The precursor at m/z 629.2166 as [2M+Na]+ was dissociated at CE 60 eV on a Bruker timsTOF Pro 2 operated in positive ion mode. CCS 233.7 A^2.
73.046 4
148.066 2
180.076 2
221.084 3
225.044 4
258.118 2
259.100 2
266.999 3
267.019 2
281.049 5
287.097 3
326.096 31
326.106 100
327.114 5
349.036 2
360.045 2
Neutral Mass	303.1132
Formula	C14H14FN5O2
Groups	amide; pyridine; pyrazole; aryl fluoride
Smiles	NC(=O)C1CCC1C(=O)Nc1cnn(-c2ncccc2F)c1
